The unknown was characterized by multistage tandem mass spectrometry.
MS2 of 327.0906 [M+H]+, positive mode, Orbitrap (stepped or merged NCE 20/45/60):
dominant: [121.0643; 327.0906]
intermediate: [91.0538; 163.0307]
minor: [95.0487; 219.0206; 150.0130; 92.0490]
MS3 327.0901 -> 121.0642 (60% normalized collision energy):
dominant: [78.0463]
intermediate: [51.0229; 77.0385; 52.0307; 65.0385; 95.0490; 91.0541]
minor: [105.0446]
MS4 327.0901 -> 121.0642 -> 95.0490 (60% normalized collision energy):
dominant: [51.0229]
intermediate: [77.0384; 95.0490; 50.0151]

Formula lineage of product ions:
C16H15N4O2S+ -(C8H6N4OS)-> C8H9O+ -(C2H2)-> C6H7O+
- What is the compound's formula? C16H14N4O2S
- Structure, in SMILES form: COc1ccc(Cc2nn3c(-c4ccoc4C)nnc3s2)cc1
